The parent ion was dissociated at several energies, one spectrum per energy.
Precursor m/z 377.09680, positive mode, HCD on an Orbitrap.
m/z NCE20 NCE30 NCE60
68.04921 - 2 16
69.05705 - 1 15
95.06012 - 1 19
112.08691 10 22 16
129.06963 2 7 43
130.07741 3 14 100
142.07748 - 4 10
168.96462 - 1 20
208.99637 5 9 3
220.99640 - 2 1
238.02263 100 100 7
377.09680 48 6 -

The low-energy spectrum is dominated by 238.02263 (C11H13BrN+), the high-energy spectrum by 130.07741 (C10H10+).
Which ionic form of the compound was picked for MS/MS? [M+H]+
Annotate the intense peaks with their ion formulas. 238.02263 C11H13BrN+; 168.96462 C7H6Br+; 130.07741 C10H10+; 129.06963 C10H9+; 112.08691 C5H10N3+; 95.06012 C5H7N2+; 69.05705 C4H7N+; 68.04921 C4H6N+
What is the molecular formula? C17H21BrN4O
Structure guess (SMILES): Cc1n[nH]c(C)c1NC(=O)CN1CCCC1c1cccc(Br)c1
